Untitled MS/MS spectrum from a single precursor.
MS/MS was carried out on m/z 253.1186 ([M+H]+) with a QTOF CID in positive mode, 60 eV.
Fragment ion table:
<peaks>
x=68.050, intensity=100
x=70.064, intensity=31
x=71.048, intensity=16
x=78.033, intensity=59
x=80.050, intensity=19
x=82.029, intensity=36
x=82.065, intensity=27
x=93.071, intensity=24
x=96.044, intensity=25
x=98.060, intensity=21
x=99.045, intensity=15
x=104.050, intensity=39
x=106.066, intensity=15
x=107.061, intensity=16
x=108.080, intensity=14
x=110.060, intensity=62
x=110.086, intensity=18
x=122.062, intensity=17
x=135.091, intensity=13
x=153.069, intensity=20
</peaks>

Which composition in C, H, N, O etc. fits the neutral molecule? C12H16N2O4. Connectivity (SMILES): Cc1onc(C)c1CC(=O)N1CCC(C(=O)O)C1.
